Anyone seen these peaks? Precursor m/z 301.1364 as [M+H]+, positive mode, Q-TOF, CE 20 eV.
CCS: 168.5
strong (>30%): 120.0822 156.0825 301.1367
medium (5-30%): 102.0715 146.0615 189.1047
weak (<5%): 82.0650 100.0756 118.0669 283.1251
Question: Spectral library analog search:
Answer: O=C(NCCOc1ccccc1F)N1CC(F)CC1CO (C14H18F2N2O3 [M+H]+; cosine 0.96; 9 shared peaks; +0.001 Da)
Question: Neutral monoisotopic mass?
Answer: 300.1285
Question: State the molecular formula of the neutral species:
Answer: C14H18F2N2O3
Question: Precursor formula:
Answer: C14H19F2N2O3+
Question: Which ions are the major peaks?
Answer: 189.1047 C8H14FN2O2+; 146.0615 C6H9FNO2+; 120.0822 C5H11FNO+; 102.0715 C5H9FN+
Question: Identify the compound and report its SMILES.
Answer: C1C(F)CN(C(=O)NCCOc2cccc(F)c2)C1CO
